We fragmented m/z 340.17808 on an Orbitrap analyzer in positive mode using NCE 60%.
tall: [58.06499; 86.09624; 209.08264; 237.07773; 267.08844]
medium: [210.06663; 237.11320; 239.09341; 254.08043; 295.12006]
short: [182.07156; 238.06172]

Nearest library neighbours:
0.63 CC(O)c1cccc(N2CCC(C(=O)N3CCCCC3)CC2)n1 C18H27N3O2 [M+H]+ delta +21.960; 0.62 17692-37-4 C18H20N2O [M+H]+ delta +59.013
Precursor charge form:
[M+H]+
Which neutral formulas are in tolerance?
C15H22FN5O3 (+0.4 ppm), C10H23ClFN9O (+2.9 ppm), C10H26ClN9S (-3.6 ppm), C18H21N5O2 (+3.8 ppm); 16 CHNOPSFCl formulas within 5 ppm
Top-ranked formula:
C18H21N5O2
Ion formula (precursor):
C18H22N5O2+
To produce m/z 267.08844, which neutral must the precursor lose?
C4H11N
Is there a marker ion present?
58.06499 = dimethyliminium
Any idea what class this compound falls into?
Organoheterocyclic compounds > Pyrazolopyrimidines > Pyrazolo1,5-apyrimidines
Suggested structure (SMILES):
CN(C)CCCNc1ccn2ncc(-c3ccc4c(c3)OCO4)c2n1
What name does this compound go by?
RET-IN-3
